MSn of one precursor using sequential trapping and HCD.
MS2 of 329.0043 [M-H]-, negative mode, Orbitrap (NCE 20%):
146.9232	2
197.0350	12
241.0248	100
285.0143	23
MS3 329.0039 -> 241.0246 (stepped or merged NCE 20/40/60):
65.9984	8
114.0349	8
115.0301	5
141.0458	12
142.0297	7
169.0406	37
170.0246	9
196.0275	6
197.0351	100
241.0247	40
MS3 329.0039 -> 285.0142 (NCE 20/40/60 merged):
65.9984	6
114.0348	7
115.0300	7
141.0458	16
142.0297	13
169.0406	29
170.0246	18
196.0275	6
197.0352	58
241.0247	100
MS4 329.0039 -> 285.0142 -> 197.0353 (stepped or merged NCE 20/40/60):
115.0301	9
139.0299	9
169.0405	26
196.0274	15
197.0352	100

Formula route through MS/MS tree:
C14H5N2O8- -(C2O4)-> C12H5N2O4-
C14H5N2O8- -(CO2)-> C13H5N2O6- -(C2O4)-> C11H5N2O2-
- What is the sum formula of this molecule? C14H6N2O8
- Molecule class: Quinolines and derivatives / Pyrroloquinolines
- How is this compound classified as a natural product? Alkaloids / Nicotinic acid alkaloids / Pyridine alkaloids
- Which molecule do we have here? pyrroloquinoline quinone
- Canonical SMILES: O=C(O)c1cc(C(=O)O)c2c(n1)C(=O)C(=O)c1cc(C(=O)O)[nH]c1-2
- Natural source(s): Theonella swinhoei
